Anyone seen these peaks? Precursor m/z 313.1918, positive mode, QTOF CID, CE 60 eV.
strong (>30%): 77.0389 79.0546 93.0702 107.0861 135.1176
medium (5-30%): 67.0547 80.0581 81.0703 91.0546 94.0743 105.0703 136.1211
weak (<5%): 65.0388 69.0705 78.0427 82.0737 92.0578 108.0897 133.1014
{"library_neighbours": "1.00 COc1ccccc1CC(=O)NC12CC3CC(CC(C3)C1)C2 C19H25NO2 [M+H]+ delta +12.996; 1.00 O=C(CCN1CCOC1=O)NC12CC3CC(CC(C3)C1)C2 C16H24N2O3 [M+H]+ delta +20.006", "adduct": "[M+H]+", "candidate_formulas": "C19H24N2O2 (+2.4 ppm), C16H28ClF3 (+4.4 ppm), C16H28N2O2S (-8.4 ppm); 26 CHNOPSFCl formulas within 10 ppm", "formula": "C19H24N2O2", "groups": "amide; benzene ring", "smiles": "CC(=O)Nc1cccc(C(=O)NC23CC4CC(CC(C4)C2)C3)c1"}
